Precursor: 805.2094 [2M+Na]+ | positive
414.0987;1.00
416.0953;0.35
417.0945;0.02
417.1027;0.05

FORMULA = C19H19ClFN3O3
INSTRUMENT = Bruker timsTOF Pro 2
COLLISION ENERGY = 40 eV
CCS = 273.5
